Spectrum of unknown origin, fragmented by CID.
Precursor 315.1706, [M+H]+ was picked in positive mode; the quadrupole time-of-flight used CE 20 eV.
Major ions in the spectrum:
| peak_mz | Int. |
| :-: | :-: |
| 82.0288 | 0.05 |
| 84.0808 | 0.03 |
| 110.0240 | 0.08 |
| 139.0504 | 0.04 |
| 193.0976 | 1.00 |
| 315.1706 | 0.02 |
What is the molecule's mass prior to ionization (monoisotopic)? 314.1630. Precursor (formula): C18H23N2O3+. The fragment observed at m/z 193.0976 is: C10H13N2O2+. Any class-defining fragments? 84.0808 = tetrahydropyridinium (piperidine type). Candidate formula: C18H22N2O3. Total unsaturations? 9. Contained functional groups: amide; benzene ring; piperidine. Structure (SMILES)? Cc1cc(C(=O)N2CCC(Oc3c(C)cccc3C)CC2)on1.
